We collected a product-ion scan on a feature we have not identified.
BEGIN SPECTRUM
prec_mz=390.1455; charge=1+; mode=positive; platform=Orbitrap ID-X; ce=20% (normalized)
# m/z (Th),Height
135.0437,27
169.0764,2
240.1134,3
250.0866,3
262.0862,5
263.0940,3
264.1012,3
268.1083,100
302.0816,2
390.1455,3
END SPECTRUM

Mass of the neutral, [M+H]+ basis: 390.1455 - 1.0073 = 389.1382 Da
My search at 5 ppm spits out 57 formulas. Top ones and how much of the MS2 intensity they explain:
C15H19N9O2S 0.0 ppm, 100%
C13H21FN7O4P +1.4 ppm, 100%
C22H19N3O4 +1.7 ppm, 100%
C12H17F2N9O4 +2.7 ppm, 100%
Fragment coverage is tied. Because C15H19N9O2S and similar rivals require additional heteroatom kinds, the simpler C22H19N3O4 is chosen (+1.7 ppm; RDBE 15).
My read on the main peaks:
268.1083 C15H14N3O2+, loss of C7H6O2
263.0940 C17H13NO2+, loss of C5H7N2O2
262.0862 C17H12NO2+, loss of C5H8N2O2
250.0866 C16H12NO2+, loss of C6H8N2O2
135.0437 C8H7O2+, loss of C14H13N3O2
The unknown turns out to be Tadalafil; its formula is C22H19N3O4 and its SMILES is CN1CC(=O)N2C(Cc3c([nH]c4ccccc34)C2c2ccc3c(c2)OCO3)C1=O.
